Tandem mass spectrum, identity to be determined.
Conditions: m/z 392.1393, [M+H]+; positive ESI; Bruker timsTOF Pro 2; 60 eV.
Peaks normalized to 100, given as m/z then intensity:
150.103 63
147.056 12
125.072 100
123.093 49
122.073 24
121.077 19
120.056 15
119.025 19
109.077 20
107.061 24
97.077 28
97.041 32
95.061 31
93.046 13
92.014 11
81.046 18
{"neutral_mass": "391.1314", "precursor_ion": "C17H22N5O4S+", "fragments": "150.103 C8H12N3+, 125.072 C6H9N2O+, 123.093 C7H11N2+, 122.073 C6H8N3+, 107.061 C6H7N2+, 97.077 C5H9N2+, 97.041 C4H5N2O+, 95.061 C5H7N2+", "formula": "C17H21N5O4S", "rdbe": "10", "smiles": "CCc1noc2ncc(S(=O)(=O)N3CCOC(c4cnn(CC)c4)C3)cc12"}
